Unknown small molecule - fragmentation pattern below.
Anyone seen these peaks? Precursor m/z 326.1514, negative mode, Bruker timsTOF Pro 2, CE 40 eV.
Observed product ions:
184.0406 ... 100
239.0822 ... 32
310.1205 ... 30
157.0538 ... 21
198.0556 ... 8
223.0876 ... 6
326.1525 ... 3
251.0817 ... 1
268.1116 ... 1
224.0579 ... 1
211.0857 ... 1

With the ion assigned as [M-H]-, the free molecule has mass 326.1514 + 1.0073 = 327.1587.
Against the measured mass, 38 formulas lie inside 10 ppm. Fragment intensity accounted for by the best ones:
C11H21N9OS -0.9 ppm, 95%
C18H21N3O3 +1.2 ppm, 99%
C10H25N5O5S +3.2 ppm, 99%
C13H22ClN7O +3.8 ppm, 99%
C14H17N9O +9.4 ppm, 84%
Tie-break: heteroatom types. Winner C18H21N3O3 (+1.2 ppm, RDBE 10); runner-up C10H25N5O5S needs more element kinds.
Top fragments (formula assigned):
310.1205 C17H16N3O3-, loss of CH4
239.0822 C14H11N2O2-, loss of C4H9NO
223.0876 C14H11N2O-, loss of C4H9NO2
198.0556 C12H8NO2-, loss of C6H12N2O
184.0406 C11H6NO2-, loss of C7H14N2O
157.0538 C10H7NO-, loss of C8H13N2O2
Substructure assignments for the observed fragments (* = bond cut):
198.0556 *C(=O)c1c[nH]cc1-c1ccccc1OC
184.0406 *Oc1ccccc1-c1c[nH]cc1C(*)=O
157.0538 *Oc1ccccc1-c1c[nH]cc1*
The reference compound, C1CN(C(C)=O)CCN1C(=O)c1c[nH]cc1-c1ccccc1OC, has the formula C18H21N3O3.
